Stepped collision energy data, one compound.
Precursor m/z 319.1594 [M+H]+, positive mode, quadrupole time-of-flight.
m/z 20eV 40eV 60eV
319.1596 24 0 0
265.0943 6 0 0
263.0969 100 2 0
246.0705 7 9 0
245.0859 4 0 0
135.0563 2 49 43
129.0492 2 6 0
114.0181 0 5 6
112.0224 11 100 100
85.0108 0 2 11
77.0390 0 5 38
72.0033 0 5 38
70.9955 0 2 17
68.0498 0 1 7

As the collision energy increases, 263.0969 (C12H15N4OS+) gives way to 112.0224 (C5H6NS+) as the dominant ion.
FRAGMENTS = 263.0969 C12H15N4OS+, 135.0563 C7H7N2O+, 112.0224 C5H6NS+
FORMULA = C16H22N4OS
NAME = 1-tert-butyl-3-cyclopropyl-N-[(4-methyl-1,3-thiazol-2-yl)methyl]-1H-pyrazole-5-carboxamide
SMILES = Cc1csc(CNC(=O)c2cc(C3CC3)nn2C(C)(C)C)n1
